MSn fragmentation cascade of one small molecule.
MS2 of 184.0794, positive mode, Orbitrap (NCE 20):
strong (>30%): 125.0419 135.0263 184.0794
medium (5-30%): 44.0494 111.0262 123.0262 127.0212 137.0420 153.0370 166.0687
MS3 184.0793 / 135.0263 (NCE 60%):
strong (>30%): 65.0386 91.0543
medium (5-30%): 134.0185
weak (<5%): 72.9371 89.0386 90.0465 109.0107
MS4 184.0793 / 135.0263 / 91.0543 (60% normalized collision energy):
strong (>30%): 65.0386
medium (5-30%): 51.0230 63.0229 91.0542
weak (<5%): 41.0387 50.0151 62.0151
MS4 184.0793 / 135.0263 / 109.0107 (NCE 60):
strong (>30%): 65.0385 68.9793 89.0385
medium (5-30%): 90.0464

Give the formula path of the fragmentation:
C9H14NOS+, minus CH7NO gives C8H7S+, minus CS gives C7H7+
C9H14NOS+, minus CH7NO gives C8H7S+, minus C2H2 gives C6H5S+
{"adduct": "[M+H]+", "formula": "C9H13NOS", "smiles": "CNCC1OCCc2ccsc21", "name": "Ulotaront"}
